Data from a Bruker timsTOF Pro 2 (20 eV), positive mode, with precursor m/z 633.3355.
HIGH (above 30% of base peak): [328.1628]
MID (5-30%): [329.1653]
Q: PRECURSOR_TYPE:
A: [2M+Na]+
Q: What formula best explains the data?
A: C16H23N3O3
Q: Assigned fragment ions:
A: 328.1628 C16H23N3NaO3+
